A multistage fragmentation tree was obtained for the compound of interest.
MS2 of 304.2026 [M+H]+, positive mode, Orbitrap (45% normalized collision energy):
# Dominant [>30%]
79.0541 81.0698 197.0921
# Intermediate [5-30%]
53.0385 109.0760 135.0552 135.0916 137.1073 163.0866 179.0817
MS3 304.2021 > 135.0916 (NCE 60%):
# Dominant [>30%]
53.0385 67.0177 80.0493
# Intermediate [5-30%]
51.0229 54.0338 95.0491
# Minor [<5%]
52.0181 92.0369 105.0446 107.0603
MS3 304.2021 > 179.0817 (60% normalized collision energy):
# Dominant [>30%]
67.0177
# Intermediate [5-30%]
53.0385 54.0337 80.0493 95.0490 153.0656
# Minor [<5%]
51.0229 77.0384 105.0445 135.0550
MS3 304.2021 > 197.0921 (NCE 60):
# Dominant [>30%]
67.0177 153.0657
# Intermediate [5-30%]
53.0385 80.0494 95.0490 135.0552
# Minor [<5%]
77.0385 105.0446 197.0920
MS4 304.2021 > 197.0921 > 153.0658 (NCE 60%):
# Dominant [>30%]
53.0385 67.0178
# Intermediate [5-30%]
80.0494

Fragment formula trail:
C17H26N3O2+ -(C9H15NO2)-> C8H11N2+
C17H26N3O2+ -(C8H15N)-> C9H11N2O2+
Question: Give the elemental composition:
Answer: C17H25N3O2
Question: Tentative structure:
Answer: CCn1nc2c(c1C(=O)NCC=CC1CC1)CC(C)OC2C
